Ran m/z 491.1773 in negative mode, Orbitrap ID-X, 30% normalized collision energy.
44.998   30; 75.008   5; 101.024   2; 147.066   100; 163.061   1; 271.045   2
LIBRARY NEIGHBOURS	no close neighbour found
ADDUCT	[M+HCOO]-
CANDIDATE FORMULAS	C17H30F3N2O6P (-0.6 ppm), C20H30O11 (+0.6 ppm), C20H32FN2O4PS (-3.0 ppm), C18H36Cl2N2O4S (+4.1 ppm), C15H32Cl2N6O5 (-4.5 ppm); 106 CHNOPSFCl formulas within 5 ppm
FORMULA	C20H30O11
RDBE	6
CLASS	Benzenoids > Benzene and substituted derivatives
SMILES	c1(COC(=O)C(O)C(C)(O)CC)ccc(OC2OC(CO)C(O)C(O)C2O)c(OC)c1
